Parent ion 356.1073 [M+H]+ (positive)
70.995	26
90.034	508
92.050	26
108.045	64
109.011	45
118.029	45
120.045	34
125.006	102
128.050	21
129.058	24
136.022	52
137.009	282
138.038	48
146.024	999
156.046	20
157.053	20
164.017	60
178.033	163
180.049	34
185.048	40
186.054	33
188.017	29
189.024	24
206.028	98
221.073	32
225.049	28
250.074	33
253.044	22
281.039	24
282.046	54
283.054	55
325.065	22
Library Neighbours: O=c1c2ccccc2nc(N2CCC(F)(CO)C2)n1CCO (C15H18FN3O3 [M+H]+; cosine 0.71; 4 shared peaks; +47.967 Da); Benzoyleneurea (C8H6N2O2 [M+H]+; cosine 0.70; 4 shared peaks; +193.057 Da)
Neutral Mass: 355.0991
Formula: C18H17N3O3S
Fragments: 178.033 C9H8NOS+; 146.024 C8H4NO2+; 90.034 C6H4N+
Groups: amide, benzene ring, furan, thiazole
Smiles: C(=O)(NC)c1ccccc1NC(=O)c1sc(-c2ccc(C)o2)nc1C
Instrument: Bruker timsTOF Pro 2
Collision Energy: 60 eV
Ccs: 186.9
